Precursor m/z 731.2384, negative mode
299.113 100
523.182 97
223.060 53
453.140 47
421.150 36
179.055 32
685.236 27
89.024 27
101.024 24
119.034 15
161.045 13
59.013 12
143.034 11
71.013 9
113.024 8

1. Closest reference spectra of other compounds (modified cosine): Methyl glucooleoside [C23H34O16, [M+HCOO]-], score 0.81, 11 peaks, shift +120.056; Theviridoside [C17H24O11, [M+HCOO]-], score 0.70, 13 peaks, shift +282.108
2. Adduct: [M+HCOO]-
3. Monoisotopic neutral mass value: 686.2422
4. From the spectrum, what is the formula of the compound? C31H42O17
5. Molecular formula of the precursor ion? C32H43O19-
6. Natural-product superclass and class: Terpenoids; Monoterpenoids
7. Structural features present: ester, phenol, alcohol, methoxy, glycoside, benzene ring
8. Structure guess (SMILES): CC=C1C(OC2OC(CO)C(O)C(O)C2O)OC=C(C(=O)OC)C1CC(=O)OCC1OC(OCCc2ccc(O)cc2)C(O)C(O)C1O
9. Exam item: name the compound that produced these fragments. Nuezhenide
10. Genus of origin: Ligustrum
11. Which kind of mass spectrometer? Orbitrap ID-X
12. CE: NCE 20%
